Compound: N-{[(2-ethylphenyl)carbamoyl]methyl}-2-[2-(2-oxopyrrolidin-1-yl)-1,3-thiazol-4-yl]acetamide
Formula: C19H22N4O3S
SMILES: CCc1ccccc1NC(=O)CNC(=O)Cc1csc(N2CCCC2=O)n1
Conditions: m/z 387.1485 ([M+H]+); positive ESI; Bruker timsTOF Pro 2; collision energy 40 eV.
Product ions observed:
(122.0969 8%) (C8H12N+)
(153.0486 3%) (C7H9N2S+)
(181.0436 100%) (C8H9N2OS+)
(183.0410 6%)
(209.0386 43%)
(211.0354 3%)
(238.0654 12%)
Ion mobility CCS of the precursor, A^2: 184.5
